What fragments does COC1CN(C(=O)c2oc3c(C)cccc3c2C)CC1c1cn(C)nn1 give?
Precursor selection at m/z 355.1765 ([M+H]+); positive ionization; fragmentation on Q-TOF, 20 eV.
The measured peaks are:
209.104	100
355.177	49
173.060	37
138.092	11
126.092	6
110.072	5
108.081	4
181.100	3
149.072	3
295.145	3
110.097	3
140.071	3
Collision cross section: 185.9
